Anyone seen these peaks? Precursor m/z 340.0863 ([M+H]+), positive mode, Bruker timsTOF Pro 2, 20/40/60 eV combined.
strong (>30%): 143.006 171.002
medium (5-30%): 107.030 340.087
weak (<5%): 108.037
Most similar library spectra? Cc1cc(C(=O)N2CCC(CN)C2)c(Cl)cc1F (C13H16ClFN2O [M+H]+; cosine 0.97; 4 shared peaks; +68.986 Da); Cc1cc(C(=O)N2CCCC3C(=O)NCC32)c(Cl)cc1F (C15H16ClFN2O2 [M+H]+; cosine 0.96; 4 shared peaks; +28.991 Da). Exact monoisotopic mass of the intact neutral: 339.0786. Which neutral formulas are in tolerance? C8H15ClFN9OS (-0.8 ppm), C15H15ClFN3O3 (+1.3 ppm), C11H16F6NO2P (-9.6 ppm); 87 CHNOPSFCl formulas within 10 ppm. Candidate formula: C15H15ClFN3O3. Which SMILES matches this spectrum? O=C(c1cc(C)c(F)cc1Cl)N1CCCC2(C1)NC(=O)NC2=O.
